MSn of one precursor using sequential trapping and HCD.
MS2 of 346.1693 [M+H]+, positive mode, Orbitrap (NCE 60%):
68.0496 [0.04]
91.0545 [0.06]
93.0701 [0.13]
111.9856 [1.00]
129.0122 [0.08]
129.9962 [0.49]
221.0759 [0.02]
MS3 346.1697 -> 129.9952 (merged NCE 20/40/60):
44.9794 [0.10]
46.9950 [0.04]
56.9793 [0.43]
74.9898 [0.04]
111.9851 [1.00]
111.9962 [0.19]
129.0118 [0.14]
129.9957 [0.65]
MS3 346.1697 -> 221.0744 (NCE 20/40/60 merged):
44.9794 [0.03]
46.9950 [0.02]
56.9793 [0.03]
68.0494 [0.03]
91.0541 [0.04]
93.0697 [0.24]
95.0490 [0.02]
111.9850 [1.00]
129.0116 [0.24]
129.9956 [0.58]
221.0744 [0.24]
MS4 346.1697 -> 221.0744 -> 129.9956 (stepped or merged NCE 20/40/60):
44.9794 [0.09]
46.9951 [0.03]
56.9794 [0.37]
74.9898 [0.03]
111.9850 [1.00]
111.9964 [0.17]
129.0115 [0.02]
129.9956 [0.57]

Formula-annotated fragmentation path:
C17H24N5OS+ -(C6H11N3)-> C11H13N2OS+
1. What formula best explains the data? C17H23N5OS
2. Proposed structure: CC(C)(C)c1cn(C2CC3CCC(C2)N3C(=O)c2cscn2)nn1
